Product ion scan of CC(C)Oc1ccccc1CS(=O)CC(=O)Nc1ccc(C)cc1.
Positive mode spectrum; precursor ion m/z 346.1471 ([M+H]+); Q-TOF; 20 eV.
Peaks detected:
149.097=100 (C10H13O+)
107.050=55 (C7H7O+)
286.094=6
Collision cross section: 267.0
